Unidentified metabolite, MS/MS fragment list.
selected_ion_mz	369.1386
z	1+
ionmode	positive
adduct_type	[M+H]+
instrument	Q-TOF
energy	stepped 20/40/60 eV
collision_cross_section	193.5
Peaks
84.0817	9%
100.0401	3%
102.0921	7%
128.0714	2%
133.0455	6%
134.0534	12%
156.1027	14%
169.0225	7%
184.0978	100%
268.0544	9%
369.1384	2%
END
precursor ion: C18H23ClFN2O3+
fragments: 184.0978 C9H14NO3+; 156.1027 C8H14NO2+; 134.0534 C9H7F+
formula: C18H22ClFN2O3
smiles: O=C(CCC(=O)N1CCC(O)CC1)NC1CC1c1c(F)cccc1Cl
